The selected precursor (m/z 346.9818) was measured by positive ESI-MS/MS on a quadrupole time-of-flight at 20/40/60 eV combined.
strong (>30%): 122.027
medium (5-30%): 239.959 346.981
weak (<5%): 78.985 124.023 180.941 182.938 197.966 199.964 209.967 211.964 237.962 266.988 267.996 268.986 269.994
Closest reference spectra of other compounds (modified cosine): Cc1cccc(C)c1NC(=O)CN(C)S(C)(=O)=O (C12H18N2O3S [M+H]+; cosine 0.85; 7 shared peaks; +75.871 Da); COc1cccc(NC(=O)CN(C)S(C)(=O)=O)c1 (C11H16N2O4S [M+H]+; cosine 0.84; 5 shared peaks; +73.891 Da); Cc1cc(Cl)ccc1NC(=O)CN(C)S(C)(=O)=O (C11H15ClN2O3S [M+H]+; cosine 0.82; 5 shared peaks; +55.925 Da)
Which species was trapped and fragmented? [M+H]+
Exact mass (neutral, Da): 345.9735
Molecular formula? C10H11BrN4O3S
Looking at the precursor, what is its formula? C10H12BrN4O3S+
Fragment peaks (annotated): 237.962 C8H5BrN3O+, 209.967 C7H5BrN3+, 197.966 C6H5BrN3+, 122.027 C3H8NO2S+
Double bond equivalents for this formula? 7
Putative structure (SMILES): CN(CC(=O)Nc1ccc(Br)c(C#N)n1)S(C)(=O)=O
Name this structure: N-(5-bromo-6-cyanopyridin-2-yl)-2-(N-methylmethanesulfonamido)acetamide
